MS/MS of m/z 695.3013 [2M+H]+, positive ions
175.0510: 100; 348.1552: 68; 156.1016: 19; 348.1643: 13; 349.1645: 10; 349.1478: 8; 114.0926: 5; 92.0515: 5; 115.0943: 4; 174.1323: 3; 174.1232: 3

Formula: C17H21N3O5
Groups: carboxylic acid; amide; benzene ring; imidazole
Name: 3-[1-(3-methyl-2-oxo-2,3-dihydro-1H-1,3-benzodiazol-5-yl)-N-[(oxolan-2-yl)methyl]formamido]propanoic acid
Smiles: Cn1c(=O)[nH]c2ccc(C(=O)N(CCC(=O)O)CC3CCCO3)cc21
Instrument: Bruker timsTOF Pro 2
Collision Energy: 40 eV
Ccs: 253.9
